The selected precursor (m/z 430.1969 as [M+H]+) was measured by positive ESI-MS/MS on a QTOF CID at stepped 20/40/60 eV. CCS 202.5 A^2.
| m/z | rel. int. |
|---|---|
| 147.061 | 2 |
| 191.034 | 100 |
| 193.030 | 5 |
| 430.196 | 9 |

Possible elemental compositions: C23H25F6N (+1.2 ppm), C23H28FN3O2S (+2.3 ppm), C25H26F3NO2 (-4.5 ppm), C22H27F4NO3 (-7.2 ppm); 128 CHNOPSFCl formulas within 10 ppm. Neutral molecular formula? C23H28FN3O2S. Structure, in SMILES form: CC(=O)N1CCCC(C(=O)N2CCN(Cc3ccc(-c4cccc(F)c4)s3)CC2)C1. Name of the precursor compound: 1-[3-(4-{[5-(3-fluorophenyl)thiophen-2-yl]methyl}piperazine-1-carbonyl)piperidin-1-yl]ethan-1-one.
